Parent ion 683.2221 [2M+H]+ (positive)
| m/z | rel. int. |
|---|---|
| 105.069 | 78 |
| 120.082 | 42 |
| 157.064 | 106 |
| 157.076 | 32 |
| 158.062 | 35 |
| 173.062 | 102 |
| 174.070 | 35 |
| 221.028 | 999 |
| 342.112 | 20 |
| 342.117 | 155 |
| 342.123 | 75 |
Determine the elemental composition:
C19H19NO3S
What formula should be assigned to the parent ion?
C38H39N2O6S2+
Functional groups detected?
methoxy, sulfonamide, benzene ring
Translate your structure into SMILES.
c1cccc2c(S(=O)(=O)NCCc3ccccc3)ccc(OC)c12
Instrument:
Bruker timsTOF Pro 2
Energy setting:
40 eV
CCS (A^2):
245.1
